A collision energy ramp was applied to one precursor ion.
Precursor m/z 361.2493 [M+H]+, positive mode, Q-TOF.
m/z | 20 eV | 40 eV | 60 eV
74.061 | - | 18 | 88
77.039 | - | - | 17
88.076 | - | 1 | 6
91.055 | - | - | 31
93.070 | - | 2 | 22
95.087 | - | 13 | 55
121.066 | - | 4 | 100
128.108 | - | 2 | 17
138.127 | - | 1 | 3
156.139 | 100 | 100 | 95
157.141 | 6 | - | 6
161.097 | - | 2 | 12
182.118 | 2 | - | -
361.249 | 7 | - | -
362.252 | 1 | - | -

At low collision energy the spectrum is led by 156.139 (C9H18NO+); at high energy, 121.066 (C8H9O+) takes over.
Fragments	161.097 C11H13O+, 156.139 C9H18NO+, 128.108 C7H14NO+, 121.066 C8H9O+, 95.087 C7H11+, 93.070 C7H9+, 91.055 C7H7+, 77.039 C6H5+
Formula	C21H32N2O3
Smiles	COc1ccc(CC(C)CNC(=O)N2CCOCC(C3CCC3)C2)cc1
